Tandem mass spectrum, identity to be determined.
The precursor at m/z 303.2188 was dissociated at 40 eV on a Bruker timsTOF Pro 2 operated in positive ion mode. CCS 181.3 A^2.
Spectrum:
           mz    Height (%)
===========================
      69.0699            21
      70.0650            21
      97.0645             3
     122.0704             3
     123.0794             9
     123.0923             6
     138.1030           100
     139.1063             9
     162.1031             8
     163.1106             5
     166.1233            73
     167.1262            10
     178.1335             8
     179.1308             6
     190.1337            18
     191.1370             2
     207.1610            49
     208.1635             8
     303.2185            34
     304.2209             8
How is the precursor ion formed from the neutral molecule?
[M+H]+
Which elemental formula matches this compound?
C17H26N4O
Suggested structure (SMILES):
CC(C)c1nccc(NC2CCN(C(=O)C3CCCC3)C2)n1
